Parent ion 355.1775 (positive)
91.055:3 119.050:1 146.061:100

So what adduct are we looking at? [M+H]+. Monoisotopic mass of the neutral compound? 354.1692. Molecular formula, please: C19H22N4O3. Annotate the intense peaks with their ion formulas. 146.061 C9H8NO+. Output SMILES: Cn1cc(OC2CCCC2NC(=O)CN2Cc3ccccc3C2=O)cn1. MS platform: Bruker timsTOF Pro 2. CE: 40 eV.
